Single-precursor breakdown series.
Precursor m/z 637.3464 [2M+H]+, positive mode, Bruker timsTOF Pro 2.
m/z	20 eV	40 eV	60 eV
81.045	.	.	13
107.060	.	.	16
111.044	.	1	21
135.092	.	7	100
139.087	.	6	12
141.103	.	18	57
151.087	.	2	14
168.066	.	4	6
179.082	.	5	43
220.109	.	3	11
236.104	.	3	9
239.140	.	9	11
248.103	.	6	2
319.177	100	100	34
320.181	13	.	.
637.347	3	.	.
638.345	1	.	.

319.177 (C16H23N4O3+) is most intense at low collision energy but is overtaken by 135.092 (C8H11N2+) at high collision energy.
FORMULA	C16H22N4O3
SMILES	O=C1CN(C(=O)C2CCCOC2c2cn[nH]c2)CN1CC1CC1
